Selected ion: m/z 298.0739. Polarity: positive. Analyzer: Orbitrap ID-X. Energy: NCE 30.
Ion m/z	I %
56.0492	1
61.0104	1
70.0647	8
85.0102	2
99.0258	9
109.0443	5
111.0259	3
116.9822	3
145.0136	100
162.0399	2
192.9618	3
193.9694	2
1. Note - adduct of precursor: [M+H-H2O]+
2. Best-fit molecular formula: C14H18FNO2S2
3. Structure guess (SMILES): O=C(Cc1ccc(F)cc1)NCC1(O)CSCCSC1
